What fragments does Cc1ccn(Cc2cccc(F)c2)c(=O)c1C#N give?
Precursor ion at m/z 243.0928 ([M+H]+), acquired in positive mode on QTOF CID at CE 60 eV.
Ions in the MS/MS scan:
                mz Relative intensity
-------------------------------------
           83.0297                100
           89.0393                  9
          109.0450                100
CCS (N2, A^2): 153.9
